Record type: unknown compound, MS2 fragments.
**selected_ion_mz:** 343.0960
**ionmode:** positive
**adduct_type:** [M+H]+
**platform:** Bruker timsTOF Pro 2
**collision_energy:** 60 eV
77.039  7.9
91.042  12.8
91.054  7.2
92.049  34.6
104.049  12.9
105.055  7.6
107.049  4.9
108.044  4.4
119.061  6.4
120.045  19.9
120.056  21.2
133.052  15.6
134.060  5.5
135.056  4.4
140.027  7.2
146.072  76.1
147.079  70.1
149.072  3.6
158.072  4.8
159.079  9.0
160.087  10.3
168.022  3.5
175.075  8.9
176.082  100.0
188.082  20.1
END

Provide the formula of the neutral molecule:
C17H15ClN4O2
Report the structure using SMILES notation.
Cn1ncnc1-c1ccc(OCC(=O)Nc2cccc(Cl)c2)cc1
